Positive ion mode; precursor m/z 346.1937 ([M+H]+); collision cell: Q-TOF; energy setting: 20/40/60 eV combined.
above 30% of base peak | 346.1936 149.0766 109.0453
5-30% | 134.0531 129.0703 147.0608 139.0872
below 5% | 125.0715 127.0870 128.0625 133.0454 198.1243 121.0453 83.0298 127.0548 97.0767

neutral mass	345.1853
formula	C19H24FN3O2
precursor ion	C19H25FN3O2+
fragments	149.0766 C10H10F+; 147.0608 C10H8F+; 134.0531 C9H7F+; 129.0703 C10H9+; 109.0453 C7H6F+
diagnostic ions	109.0453 = fluorobenzyl
smiles	Cc1nn(C)c(C)c1OCC(=O)N(C)C(c1ccc(F)cc1)C1CC1
